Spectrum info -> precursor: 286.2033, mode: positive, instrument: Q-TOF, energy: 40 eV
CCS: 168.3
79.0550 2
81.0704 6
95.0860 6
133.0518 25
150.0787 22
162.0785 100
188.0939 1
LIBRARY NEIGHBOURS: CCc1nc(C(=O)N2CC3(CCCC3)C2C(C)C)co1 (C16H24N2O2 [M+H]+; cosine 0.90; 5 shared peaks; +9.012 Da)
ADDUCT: [M+H]+
FORMULA: C16H23N5
SMILES: CC(C)C1N(c2ncnc3c2cnn3C)CC12CCCC2
